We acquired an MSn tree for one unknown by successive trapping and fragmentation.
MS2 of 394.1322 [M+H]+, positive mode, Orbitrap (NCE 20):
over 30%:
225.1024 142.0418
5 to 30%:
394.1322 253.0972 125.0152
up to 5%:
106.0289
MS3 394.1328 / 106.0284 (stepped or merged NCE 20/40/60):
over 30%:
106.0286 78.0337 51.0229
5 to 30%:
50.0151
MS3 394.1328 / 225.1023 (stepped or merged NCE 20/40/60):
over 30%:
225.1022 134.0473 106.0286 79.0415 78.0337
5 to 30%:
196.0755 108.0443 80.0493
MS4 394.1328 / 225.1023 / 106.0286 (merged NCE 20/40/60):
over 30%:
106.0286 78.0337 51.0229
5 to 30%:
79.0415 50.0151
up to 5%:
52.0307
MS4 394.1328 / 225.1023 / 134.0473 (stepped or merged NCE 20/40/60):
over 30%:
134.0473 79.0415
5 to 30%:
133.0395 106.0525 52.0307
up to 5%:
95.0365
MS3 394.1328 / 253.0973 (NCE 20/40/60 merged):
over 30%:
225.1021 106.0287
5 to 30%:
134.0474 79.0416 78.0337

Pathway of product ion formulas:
C22H21ClN3O2+, minus C16H17ClN2O gives C6H4NO+
C22H21ClN3O2+, minus C8H8ClNO gives C14H13N2O+, minus C8H9N gives C6H4NO+
C22H21ClN3O2+, minus C8H8ClNO gives C14H13N2O+, minus C7H7 gives C7H6N2O+
C22H21ClN3O2+, minus C7H8ClN gives C15H13N2O2+
State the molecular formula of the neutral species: C22H20ClN3O2. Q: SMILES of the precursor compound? O=C(NC(Cc1ccccc1)C(=O)NCc1ccccc1Cl)c1cccnc1.
